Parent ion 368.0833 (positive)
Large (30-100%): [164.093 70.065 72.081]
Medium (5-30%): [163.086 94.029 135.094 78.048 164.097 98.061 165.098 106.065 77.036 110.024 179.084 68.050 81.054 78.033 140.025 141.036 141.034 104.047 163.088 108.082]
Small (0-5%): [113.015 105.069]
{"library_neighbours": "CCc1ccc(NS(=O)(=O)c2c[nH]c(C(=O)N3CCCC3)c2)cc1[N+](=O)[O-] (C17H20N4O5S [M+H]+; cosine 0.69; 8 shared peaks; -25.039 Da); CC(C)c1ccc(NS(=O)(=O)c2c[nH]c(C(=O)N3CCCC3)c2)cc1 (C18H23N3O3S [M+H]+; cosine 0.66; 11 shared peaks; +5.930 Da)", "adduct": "[M+H]+", "neutral_mass": "367.0757", "candidate_formulas": "C23H14NO2P (-0.5 ppm), C16H18ClN3O3S (+0.8 ppm), C13H22Cl2F3NOS (+2.4 ppm), C19H14ClF4N (+2.5 ppm), C10H16F3NO10 (+9.2 ppm); 138 CHNOPSFCl formulas within 10 ppm", "formula": "C16H18ClN3O3S", "precursor_ion": "C16H19ClN3O3S+", "fragments": "163.086 C9H11N2O+; 106.065 C7H8N+; 98.061 C5H8NO+; 94.029 C5H4NO+; 78.033 C5H4N+; 72.081 C4H10N+; 70.065 C4H8N+; 68.050 C4H6N+", "smiles": "Cc1ccc(NS(=O)(=O)c2c[nH]c(C(=O)N3CCCC3)c2)cc1Cl", "instrument": "Bruker timsTOF Pro 2", "collision_energy": "60 eV", "ccs": "184.6"}
